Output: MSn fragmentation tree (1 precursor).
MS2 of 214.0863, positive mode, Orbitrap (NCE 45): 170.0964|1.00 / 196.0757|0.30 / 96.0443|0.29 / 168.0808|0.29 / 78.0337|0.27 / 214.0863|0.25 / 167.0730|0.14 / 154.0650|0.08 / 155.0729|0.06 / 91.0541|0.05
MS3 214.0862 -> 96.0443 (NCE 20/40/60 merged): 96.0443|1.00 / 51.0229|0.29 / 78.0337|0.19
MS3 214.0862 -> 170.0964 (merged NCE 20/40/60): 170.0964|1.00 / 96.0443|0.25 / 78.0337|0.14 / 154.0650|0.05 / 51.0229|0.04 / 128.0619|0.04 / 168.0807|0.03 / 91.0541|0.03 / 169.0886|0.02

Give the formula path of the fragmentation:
C13H12NO2+ -(CO2)-> C12H12N+
Adduct: [M+H]+
Formula: C13H11NO2
Name: 2-methyl-3-(pyridin-2-yl)benzoic acid
Smiles: Cc1c(C(=O)O)cccc1-c1ccccn1
